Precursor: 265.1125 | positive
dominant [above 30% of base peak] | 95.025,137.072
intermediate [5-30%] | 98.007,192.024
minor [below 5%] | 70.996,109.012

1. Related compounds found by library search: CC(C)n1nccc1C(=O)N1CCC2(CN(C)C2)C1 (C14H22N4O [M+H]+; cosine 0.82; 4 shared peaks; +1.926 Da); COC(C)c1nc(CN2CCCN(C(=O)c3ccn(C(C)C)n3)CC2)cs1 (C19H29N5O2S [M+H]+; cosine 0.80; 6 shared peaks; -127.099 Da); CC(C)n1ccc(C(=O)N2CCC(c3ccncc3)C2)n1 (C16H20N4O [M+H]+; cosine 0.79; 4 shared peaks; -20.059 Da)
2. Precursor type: [M+H]+
3. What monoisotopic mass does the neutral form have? 264.1045
4. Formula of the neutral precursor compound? C12H16N4OS
5. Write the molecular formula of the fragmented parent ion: C12H17N4OS+
6. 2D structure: CC(C)n1ccc(C(=O)N(C)Cc2cscn2)n1
7. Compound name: N-methyl-1-(propan-2-yl)-N-[(1,3-thiazol-4-yl)methyl]-1H-pyrazole-3-carboxamide
8. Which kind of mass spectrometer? Bruker timsTOF Pro 2
9. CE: 40 eV
10. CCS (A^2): 159.3
